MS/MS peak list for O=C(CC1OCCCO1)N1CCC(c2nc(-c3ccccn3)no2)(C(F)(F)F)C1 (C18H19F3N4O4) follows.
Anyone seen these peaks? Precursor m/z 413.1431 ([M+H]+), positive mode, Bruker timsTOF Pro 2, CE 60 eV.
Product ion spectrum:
MZ: 71.0129 | I: 100 / MZ: 78.0341 | I: 47 /
MZ: 87.0441 | I: 45 / MZ: 146.0414 | I: 29 /
MZ: 245.0837 | I: 26 / MZ: 126.0356 | I: 17 /
MZ: 132.0566 | I: 15 / MZ: 265.0897 | I: 14 /
MZ: 98.0403 | I: 14 / MZ: 208.0690 | I: 7 /
MZ: 120.0559 | I: 5 / MZ: 118.0466 | I: 5 /
MZ: 119.0308 | I: 4 / MZ: 137.0215 | I: 4 /
MZ: 236.0648 | I: 4 / MZ: 100.0197 | I: 3 /
MZ: 181.0585 | I: 3 / MZ: 105.0452 | I: 2
Collision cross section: 177.3
